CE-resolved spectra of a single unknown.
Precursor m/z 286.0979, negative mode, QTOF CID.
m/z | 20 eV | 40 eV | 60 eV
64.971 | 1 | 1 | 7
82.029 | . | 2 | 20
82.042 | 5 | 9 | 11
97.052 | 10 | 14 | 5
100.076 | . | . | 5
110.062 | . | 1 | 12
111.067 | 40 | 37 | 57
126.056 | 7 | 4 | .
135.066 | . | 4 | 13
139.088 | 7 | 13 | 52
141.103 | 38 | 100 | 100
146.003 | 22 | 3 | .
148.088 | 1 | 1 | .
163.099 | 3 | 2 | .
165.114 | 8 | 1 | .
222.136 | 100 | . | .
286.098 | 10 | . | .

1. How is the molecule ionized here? [M-H]-
2. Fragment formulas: 146.003 C3H4N3O2S-, 141.103 C7H13N2O-, 139.088 C7H11N2O-, 110.062 C6H8NO-, 82.042 C3H4N3-, 82.029 C4H4NO-
3. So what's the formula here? C10H17N5O3S
4. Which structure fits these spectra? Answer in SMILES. CNC(=O)C1CCCCN1S(=O)(=O)c1cnnn1C
